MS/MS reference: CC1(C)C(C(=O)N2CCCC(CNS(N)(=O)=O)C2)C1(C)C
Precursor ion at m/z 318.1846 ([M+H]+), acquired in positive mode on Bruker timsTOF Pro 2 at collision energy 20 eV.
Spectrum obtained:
> 97.1020,2
> 115.1234,12
> 125.0966,100
> 177.0698,5
> 194.0961,71
> 221.2018,6
> 239.2125,29
> 301.1587,55
> 318.1842,7
